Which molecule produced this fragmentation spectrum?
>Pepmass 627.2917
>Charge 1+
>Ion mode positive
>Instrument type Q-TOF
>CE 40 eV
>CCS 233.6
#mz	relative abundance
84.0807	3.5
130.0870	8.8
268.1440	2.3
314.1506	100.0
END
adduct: [2M+H]+
fragments: 314.1506 C17H20N3O3+; 130.0870 C6H12NO2+; 84.0807 C5H10N+
formula: C17H19N3O3
name: 3-methyl-1-{2-[4-(1H-pyrazol-1-yl)phenyl]acetyl}pyrrolidine-3-carboxylic acid
smiles: CC1(C(=O)O)CCN(C(=O)Cc2ccc(-n3cccn3)cc2)C1
